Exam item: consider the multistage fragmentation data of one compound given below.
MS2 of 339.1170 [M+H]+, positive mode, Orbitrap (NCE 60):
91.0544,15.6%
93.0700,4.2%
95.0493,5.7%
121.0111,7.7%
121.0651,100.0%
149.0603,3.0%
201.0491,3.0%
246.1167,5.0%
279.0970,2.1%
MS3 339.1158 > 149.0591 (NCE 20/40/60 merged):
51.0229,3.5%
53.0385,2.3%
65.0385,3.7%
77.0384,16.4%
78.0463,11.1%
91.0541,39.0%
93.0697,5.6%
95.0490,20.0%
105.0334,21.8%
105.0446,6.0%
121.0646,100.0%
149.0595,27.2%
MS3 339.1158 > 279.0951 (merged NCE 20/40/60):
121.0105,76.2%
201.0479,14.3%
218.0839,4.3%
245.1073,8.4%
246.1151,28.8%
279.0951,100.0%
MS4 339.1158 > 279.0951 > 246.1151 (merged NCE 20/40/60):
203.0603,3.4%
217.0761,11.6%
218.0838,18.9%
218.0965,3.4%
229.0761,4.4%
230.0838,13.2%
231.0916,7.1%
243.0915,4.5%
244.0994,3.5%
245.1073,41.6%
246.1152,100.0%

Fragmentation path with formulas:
C19H19N2O2S+ -(C10H10N2S)-> C9H9O2+
C19H19N2O2S+ -(C2H4O2)-> C17H15N2S+ -(HS)-> C17H14N2+
{"formula": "C19H18N2O2S", "smiles": "COC(=O)C(Sc1nc2c(cc1C#N)CCCC2)c1ccccc1", "name": "methyl [(3-cyano-5,6,7,8-tetrahydro-2-quinolinyl)sulfanyl](phenyl)acetate"}
